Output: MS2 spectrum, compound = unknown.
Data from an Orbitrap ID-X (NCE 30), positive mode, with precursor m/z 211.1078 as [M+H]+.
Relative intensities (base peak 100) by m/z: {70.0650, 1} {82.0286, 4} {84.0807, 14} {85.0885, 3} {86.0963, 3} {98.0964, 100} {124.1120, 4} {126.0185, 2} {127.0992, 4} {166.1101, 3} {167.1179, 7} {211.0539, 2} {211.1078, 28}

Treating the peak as [M+H]+ leaves a neutral of 211.1078 - 1.0073 = 210.1005 Da.
My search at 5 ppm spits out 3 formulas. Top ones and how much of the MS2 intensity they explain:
C10H14N2O3 +0.4 ppm, 100%
C8H16F2N2S +1.4 ppm, 88%
C5H15ClN6O +4.5 ppm, 15%
Checked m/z 167.1179 again - fits C9H15N2O+ under C10H14N2O3, nothing fits under C8H16F2N2S.
Best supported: C10H14N2O3, mass error +0.4 ppm, RDBE 5.
Fragment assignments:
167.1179 C9H15N2O+, loss of carbon dioxide (CO2)
98.0964 C6H12N+, loss of C4H3NO3
86.0963 C5H12N+, loss of C5H3NO3
84.0807 C5H10N+, loss of C5H5NO3; tetrahydropyridinium (piperidine type)
82.0286 C4H4NO+, loss of C6H11NO2
Which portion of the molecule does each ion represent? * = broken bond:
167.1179 *c1cc(CN2CCCCC2)on1
98.0964 *CN1CCCCC1
86.0963 *N1CCCCC1
84.0807 *N1CCCCC1
Hence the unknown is O=C(O)c1cc(CN2CCCCC2)on1, corresponding to C10H14N2O3.
